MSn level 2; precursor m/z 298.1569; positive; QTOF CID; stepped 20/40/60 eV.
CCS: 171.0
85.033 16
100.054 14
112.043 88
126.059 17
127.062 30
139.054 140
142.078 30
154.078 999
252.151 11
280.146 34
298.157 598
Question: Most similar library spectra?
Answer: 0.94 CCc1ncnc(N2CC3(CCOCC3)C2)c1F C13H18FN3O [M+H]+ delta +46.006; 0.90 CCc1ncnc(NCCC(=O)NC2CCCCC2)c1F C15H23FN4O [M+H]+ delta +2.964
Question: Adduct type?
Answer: [M+H]+
Question: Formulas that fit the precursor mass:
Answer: C16H24ClNO2 (+0.2 ppm), C14H20FN3O3 (+2.5 ppm), C14H23ClF3N (+8.5 ppm); 22 CHNOPSFCl formulas within 10 ppm
Question: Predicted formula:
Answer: C14H20FN3O3
Question: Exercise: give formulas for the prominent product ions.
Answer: 280.146 C14H19FN3O2+, 154.078 C7H9FN3+, 112.043 C5H5FN2+
Question: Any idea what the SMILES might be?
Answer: CCc1ncnc(NCC(C(=O)O)C2CCOCC2)c1F
